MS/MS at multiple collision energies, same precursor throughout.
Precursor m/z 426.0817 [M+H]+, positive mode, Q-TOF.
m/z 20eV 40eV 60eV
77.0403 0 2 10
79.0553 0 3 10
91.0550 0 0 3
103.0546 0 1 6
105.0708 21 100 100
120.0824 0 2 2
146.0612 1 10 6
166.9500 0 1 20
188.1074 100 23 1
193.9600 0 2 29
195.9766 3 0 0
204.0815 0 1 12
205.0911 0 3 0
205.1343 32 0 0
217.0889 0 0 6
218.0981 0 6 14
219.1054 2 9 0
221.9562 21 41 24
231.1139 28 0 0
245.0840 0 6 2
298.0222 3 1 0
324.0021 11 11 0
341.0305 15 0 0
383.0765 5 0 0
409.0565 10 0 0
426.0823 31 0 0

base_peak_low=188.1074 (C12H14NO+); base_peak_high=105.0708 (C8H9+)
Formula: C21H20BrN3O2
Smiles: c1(Br)ccc2[nH]c(C(=O)NCc3cccc(CN4CCCC4=O)c3)cc2c1
